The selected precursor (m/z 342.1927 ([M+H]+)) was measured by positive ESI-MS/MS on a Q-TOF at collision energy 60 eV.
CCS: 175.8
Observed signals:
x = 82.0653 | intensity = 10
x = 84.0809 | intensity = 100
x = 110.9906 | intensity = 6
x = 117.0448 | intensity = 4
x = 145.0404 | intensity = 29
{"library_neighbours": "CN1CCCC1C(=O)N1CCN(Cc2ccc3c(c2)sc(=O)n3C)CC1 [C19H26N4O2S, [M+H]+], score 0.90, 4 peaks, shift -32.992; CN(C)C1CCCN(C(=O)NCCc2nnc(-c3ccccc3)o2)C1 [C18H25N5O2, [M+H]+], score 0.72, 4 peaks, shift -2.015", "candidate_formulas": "C18H23N5O2 (+0.7 ppm), C17H27NO6 (+4.6 ppm), C14H31NO6S (-5.2 ppm); 32 CHNOPSFCl formulas within 10 ppm", "formula": "C18H23N5O2", "smiles": "CN1CCCC1C(=O)NCC1CN(C(=O)c2n[nH]c3ccccc23)C1"}
